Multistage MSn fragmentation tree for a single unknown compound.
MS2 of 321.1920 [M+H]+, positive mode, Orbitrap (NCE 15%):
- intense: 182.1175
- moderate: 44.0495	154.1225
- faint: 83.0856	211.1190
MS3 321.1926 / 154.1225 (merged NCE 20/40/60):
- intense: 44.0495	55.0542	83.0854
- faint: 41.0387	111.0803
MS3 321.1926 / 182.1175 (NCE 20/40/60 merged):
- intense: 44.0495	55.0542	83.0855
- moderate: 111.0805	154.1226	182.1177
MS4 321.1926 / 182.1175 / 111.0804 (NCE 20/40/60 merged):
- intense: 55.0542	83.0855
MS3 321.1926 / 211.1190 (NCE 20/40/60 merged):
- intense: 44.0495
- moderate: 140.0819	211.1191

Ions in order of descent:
C16H25N4O3+, minus C7H9N3O2 gives C9H16NO+
C16H25N4O3+, minus C6H9N3O gives C10H16NO2+, minus C3H5NO gives C7H11O+
C16H25N4O3+, minus C7H10O gives C9H15N4O2+
{"formula": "C16H24N4O3", "name": "2-(cyclohexylformamido)-N-[(3-cyclopropyl-1,2,4-oxadiazol-5-yl)methyl]propanamide", "smiles": "CC(NC(=O)C1CCCCC1)C(=O)NCc1nc(C2CC2)no1"}
